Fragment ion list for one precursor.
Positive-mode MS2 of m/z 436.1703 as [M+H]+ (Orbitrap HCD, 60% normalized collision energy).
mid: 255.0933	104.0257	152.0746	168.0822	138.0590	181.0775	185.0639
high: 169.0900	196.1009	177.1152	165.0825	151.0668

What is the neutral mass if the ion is [M+H]+? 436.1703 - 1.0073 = 435.1630 Da.
Formula: C21H26FN3O4S, +0.5 ppm, RDBE 10 (one of 90 candidates at 5 ppm).
Identify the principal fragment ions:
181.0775 C9H10FN2O+, loss of C12H17NO3S
177.1152 C11H15NO+, loss of C10H12FN2O3S
168.0822 C9H11FNO+, loss of C12H16N2O3S
165.0825 C9H10FN2+, loss of C12H17NO4S
151.0668 C8H8FN2+, loss of C13H19NO4S
Which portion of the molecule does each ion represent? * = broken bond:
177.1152 *c1ccc(C(=O)N(CC)CC)cc1
Correct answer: C1COCCN1c1cc(F)cc(NS(=O)(=O)c2ccc(C(=O)N(CC)CC)cc2)c1 with formula C21H26FN3O4S
